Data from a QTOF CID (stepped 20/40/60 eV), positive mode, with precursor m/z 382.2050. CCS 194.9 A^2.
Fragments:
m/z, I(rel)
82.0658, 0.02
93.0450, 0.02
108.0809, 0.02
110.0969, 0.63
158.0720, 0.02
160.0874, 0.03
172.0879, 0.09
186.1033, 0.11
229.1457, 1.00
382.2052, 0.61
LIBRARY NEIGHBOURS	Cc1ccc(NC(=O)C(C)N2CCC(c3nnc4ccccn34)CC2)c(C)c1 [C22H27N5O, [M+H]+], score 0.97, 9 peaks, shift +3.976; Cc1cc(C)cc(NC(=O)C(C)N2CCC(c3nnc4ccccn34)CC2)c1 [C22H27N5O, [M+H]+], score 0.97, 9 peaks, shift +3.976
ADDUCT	[M+H]+
FORMULA	C21H24FN5O
PRECURSOR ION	C21H25FN5O+
FRAGMENTS	110.0969 C7H12N+
SMILES	Cc1ccc(NC(=O)C(C)N2CCC(c3nnc4ccccn34)CC2)c(F)c1
NAME	N-(2-fluoro-4-methylphenyl)-2-(4-{[1,2,4]triazolo[4,3-a]pyridin-3-yl}piperidin-1-yl)propanamide
